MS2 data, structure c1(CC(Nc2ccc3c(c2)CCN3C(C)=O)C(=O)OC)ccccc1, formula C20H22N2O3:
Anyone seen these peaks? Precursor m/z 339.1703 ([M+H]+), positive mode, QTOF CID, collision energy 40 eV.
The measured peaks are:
{"productMz": [279.149, 176.095, 134.084, 133.076], "abundance": [4, 42, 100, 26], "label": ["C18H19N2O+", "C10H12N2O+", "C8H10N2+", "C8H9N2+"]}
